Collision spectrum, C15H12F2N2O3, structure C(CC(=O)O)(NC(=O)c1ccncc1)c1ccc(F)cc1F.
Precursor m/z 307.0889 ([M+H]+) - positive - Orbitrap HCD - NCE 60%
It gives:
intense (over 30%): 79.0416 [C5H5N+] 80.0494 [C5H6N+] 95.0603 [C5H7N2+] 123.0552 [C6H7N2O+]
moderate (5 to 30%): 96.0443 105.0446 [C6H5N2+] 108.0443 [C6H6NO+] 111.0314 143.0303 149.0346 247.0681 [C13H9F2N2O+]
faint (up to 5%): 219.0732 [C12H9F2N2+]
